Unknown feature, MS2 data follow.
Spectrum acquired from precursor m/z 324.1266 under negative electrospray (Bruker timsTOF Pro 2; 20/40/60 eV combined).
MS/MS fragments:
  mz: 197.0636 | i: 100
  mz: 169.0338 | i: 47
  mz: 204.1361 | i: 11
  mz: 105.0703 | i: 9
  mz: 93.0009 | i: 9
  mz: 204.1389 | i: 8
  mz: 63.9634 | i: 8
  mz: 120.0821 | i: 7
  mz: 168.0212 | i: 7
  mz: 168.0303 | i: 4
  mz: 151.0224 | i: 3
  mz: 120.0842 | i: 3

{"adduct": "[M-H]-", "fragments": "197.0636 C10H13O2S-; 169.0338 C8H9O2S-; 151.0224 C8H7OS-; 120.0821 C8H10N-; 105.0703 C8H9-; 93.0009 C2H5O2S-; 63.9634 O2S-", "formula": "C16H23NO4S", "groups": "amide, benzene ring", "smiles": "C(=O)(NCC1CCCO1)C(C)S(=O)(=O)c1ccc(C)cc1C"}
